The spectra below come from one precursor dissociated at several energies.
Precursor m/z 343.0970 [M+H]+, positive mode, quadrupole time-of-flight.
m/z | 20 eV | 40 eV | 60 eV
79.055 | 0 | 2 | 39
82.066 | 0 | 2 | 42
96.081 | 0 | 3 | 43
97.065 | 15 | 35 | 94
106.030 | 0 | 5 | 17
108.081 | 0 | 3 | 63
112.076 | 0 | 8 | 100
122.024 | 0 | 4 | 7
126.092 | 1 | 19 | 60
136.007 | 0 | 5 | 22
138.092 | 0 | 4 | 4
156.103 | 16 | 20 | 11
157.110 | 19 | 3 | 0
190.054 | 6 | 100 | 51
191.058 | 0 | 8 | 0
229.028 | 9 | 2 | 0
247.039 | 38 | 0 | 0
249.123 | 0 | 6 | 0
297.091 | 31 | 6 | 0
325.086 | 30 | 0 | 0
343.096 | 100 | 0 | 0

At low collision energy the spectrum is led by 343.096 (C14H19N2O6S+); at high energy, 112.076 (C6H10NO+) takes over.
FRAGMENTS: 325.086 C14H17N2O5S+, 297.091 C13H17N2O4S+, 247.039 C8H11N2O5S+, 190.054 C7H12NO3S+, 157.110 C8H15NO2+, 156.103 C8H14NO2+, 136.007 C3H6NO3S+, 126.092 C7H12NO+
FORMULA: C14H18N2O6S
SMILES: O=C(O)c1ccc(S(=O)(=O)N2CCOC3(CCOCC3)C2)cn1
NAME: 5-{1,9-dioxa-4-azaspiro[5.5]undecane-4-sulfonyl}pyridine-2-carboxylic acid
